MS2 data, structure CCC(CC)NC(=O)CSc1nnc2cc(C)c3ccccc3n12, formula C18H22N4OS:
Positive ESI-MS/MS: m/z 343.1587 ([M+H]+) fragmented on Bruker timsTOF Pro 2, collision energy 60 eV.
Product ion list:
dominant [over 30%] | 142.066
intermediate [5 to 30%] | 115.055,116.052,140.050,157.076,184.087,214.043,215.050
